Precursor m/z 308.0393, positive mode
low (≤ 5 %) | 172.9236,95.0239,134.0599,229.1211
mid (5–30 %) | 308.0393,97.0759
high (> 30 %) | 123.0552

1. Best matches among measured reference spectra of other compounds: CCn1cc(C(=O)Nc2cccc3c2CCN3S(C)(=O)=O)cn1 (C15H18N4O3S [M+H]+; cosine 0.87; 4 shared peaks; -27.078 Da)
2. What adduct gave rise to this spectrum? [M+H]+
3. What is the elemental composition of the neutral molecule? C13H14BrN3O
4. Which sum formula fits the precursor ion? C13H15BrN3O+
5. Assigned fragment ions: 123.0552 C6H7N2O+, 97.0759 C5H9N2+, 95.0239 C4H3N2O+
6. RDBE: 8
7. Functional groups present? amide; benzene ring; pyrazole; aryl bromide
8. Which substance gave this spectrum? N-(4-bromo-3-methylphenyl)-1-ethyl-1H-pyrazole-4-carboxamide
9. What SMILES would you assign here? CCn1cc(C(=O)Nc2ccc(Br)c(C)c2)cn1
10. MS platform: Orbitrap ID-X
11. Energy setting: NCE 30
